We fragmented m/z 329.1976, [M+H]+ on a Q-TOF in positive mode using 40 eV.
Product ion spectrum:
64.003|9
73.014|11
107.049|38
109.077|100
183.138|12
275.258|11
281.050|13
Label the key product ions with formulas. 109.077 C6H9N2+; 107.049 C7H7O+. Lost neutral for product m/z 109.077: C12H16N2O2. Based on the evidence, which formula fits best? C18H24N4O2. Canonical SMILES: CCOc1ccc(C2CC2NC(=O)NC(C)c2cnn(C)c2)cc1.
